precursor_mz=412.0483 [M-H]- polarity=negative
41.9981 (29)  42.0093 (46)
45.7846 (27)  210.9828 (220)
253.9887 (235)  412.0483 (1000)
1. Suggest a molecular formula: C18H13Cl2N7O
2. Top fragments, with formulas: 253.9887 C10H6Cl2N3O-; 210.9828 C9H5Cl2N2-
3. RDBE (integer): 15
4. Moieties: amide, benzene ring, pyrazole, aryl chloride
5. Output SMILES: O=C(NC(c1ccccc1)c1nn[nH]n1)c1ccn(-c2ccc(Cl)cc2Cl)n1
6. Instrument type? Orbitrap ID-X
7. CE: 20% (normalized)
